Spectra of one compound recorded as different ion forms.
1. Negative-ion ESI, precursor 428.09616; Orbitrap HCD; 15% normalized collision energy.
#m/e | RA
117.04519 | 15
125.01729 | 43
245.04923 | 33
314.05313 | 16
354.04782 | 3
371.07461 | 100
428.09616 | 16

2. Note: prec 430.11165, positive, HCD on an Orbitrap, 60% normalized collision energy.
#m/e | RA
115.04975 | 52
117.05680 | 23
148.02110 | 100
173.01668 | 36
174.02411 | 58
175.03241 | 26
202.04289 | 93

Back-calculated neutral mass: 429.1034 from 428.09616 as [M-H]-; 429.1044 from 430.11165 as [M+H]+.
Provide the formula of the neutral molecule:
C18H19N7O2S2
Top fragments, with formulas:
from the [M+H]+ precursor, 175.03241 C9H7N2S+, 173.01668 C9H5N2S+, 115.04975 C4H7N2O2+
Output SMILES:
CNC(=O)NC(=O)CSc1nnc(CSc2ccc(C)nn2)n1-c1ccccc1
